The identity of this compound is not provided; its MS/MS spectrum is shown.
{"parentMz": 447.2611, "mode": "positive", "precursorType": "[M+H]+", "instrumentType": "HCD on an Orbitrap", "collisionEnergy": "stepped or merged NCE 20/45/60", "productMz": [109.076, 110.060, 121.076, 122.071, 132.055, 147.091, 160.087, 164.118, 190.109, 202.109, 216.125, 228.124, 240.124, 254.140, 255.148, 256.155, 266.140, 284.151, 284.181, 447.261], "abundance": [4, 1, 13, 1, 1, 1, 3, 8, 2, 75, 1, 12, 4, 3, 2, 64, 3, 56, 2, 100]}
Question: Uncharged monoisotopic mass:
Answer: 446.2543
Question: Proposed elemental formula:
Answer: C24H30N8O
Question: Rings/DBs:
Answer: 14
Question: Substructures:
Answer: amide, aniline nitrogen, pyridine, piperidine, piperazine, pyrazole, pyrimidine
Question: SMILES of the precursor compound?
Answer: Cc1cc(C)n(-c2ccnc(N3CCC(C(=O)N4CCN(c5ccccn5)CC4)CC3)n2)n1
